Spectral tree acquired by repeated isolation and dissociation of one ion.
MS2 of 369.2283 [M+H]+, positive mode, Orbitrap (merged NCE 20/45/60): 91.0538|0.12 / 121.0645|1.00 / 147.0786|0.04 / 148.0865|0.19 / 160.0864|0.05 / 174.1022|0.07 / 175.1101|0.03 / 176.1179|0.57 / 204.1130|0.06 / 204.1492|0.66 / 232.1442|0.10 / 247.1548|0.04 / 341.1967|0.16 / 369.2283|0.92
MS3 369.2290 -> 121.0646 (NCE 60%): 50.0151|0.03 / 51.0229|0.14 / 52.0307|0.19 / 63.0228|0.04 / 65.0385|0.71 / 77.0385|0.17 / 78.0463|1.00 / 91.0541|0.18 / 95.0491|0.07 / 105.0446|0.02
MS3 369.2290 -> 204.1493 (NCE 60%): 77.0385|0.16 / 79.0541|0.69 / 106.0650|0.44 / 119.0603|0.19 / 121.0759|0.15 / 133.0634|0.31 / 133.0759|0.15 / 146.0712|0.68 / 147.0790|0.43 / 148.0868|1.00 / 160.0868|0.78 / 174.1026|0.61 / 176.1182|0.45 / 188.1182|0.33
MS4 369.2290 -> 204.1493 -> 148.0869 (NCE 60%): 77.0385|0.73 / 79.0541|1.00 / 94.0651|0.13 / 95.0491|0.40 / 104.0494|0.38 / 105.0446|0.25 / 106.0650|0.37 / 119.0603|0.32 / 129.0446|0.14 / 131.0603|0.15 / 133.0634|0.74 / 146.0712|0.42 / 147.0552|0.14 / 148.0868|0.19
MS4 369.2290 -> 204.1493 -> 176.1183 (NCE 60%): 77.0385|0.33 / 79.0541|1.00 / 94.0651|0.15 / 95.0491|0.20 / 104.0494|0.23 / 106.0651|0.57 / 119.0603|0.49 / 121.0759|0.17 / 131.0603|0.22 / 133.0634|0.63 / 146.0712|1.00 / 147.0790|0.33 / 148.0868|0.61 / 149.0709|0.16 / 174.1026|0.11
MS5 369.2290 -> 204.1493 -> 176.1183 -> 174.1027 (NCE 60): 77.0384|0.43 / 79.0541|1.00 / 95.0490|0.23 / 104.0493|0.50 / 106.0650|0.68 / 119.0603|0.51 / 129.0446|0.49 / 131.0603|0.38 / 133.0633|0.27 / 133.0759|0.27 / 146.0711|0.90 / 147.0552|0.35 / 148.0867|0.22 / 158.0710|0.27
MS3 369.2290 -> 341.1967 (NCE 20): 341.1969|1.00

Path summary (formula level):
C21H29N4O2+ -(C13H20N4O)-> C8H9O+
C21H29N4O2+ -(C9H11NO2)-> C12H18N3+ -(C4H8)-> C8H10N3+
C21H29N4O2+ -(C9H11NO2)-> C12H18N3+ -(C2H4)-> C10H14N3+ -(H2)-> C10H12N3+
C21H29N4O2+ -(C2H4)-> C19H25N4O2+
Q: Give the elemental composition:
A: C21H28N4O2
Q: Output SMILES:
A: CCN(CC)c1ncc2c(n1)CCC(C(=O)NCc1cccc(OC)c1)C2
Q: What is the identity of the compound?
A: 2-(DIETHYLAMINO)-N-[(3-METHOXYPHENYL)METHYL]-5,6,7,8-TETRAHYDROQUINAZOLINE-6-CARBOXAMIDE
